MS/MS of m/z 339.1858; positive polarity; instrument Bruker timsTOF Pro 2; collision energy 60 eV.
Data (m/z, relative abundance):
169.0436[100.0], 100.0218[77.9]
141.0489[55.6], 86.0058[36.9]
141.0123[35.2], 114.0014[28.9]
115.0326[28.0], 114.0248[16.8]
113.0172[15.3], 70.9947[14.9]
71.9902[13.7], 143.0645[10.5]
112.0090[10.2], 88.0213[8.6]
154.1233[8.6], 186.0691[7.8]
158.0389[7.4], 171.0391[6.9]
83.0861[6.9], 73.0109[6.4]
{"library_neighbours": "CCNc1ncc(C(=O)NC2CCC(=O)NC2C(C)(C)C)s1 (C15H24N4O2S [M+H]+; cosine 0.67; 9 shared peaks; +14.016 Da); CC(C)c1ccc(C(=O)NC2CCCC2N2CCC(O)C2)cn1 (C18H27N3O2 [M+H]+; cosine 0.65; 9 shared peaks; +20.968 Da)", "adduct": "[M+H]+", "formula": "C16H26N4O2S", "precursor_ion": "C16H27N4O2S+", "fragments": "169.0436 C7H9N2OS+, 141.0489 C6H9N2S+, 141.0123 C5H5N2OS+, 115.0326 C4H7N2S+, 100.0218 C4H6NS+", "smiles": "CCNc1nc(C)c(C(=O)NCCNC(=O)CC2CCCC2)s1"}
